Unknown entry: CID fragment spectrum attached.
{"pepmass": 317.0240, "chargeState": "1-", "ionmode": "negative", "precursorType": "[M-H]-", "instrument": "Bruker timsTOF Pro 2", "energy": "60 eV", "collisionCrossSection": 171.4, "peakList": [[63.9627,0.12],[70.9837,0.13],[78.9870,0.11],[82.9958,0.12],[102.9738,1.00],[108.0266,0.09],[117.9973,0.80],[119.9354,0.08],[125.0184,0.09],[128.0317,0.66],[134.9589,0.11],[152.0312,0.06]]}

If [M-H]- is correct, the neutral compound is 317.0240 + 1.0073 = 318.0313 Da.
Of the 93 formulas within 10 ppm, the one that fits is C12H12F2N2O2S2 (+1.4 ppm, RDBE 7).
Peak-by-peak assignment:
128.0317 C6H4F2N-, loss of C6H7NO2S2
125.0184 C5H5N2S-, loss of C7H6F2O2S
82.9958 C4H3S-, loss of C8H8F2N2O2S
78.9870 CH3O2S-, loss of C11H8F2N2S
63.9627 O2S-, loss of C12H11F2N2S
Everything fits CS(=O)(=O)Cc1nc(CNc2ccc(F)c(F)c2)cs1, a C12H12F2N2O2S2 molecule.
